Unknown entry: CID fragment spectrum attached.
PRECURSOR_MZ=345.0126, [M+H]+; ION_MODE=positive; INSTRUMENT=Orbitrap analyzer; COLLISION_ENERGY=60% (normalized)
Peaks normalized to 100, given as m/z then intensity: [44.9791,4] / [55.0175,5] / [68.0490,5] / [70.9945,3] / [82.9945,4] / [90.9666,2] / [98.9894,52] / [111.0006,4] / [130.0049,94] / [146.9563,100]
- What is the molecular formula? C13H13ClN2O3S2
- Inferred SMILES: O=S(=O)(c1cccs1)N1CCC(Oc2ccncc2Cl)C1
